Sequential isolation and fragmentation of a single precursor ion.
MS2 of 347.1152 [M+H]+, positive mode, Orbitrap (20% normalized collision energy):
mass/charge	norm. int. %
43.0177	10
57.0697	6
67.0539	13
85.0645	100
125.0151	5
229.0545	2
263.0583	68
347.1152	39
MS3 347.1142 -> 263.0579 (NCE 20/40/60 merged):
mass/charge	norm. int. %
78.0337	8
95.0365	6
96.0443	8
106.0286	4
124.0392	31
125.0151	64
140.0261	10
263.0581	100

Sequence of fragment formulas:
C18H20ClN2O3+ -(C5H8O)-> C13H12ClN2O2+
Chemical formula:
C18H19ClN2O3
Propose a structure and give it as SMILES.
O=C(NCc1ccc(Cl)cc1)c1ccc(OCC2CCCO2)nc1
